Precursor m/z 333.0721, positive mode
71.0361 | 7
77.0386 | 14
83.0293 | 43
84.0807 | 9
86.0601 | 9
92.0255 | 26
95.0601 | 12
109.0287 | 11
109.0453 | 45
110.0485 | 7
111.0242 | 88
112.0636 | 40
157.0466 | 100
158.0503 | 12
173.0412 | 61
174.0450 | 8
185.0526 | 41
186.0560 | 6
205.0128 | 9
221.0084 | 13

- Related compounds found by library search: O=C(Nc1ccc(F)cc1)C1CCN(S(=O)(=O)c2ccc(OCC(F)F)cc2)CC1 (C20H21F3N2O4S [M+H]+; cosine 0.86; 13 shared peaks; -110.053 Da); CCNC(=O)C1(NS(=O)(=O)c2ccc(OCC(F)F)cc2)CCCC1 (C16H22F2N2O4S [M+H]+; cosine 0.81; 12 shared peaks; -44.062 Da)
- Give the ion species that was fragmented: [M+H]+
- What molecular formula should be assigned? C13H14F2N2O4S
- Structure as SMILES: Cc1noc(NS(=O)(=O)c2ccc(OCC(F)F)cc2)c1C
- Instrument: Bruker timsTOF Pro 2
- CE: 40 eV
- Collision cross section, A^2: 177.6
